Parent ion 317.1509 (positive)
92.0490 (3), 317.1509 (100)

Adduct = [M+H]+
Formula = C18H16N6
Fragments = 92.0490 C6H6N+
Smiles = c12ncnc(NCc3cccnc3)c1cnn2-c1cccc(C)c1
Instrument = Orbitrap ID-X
Collision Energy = NCE 20
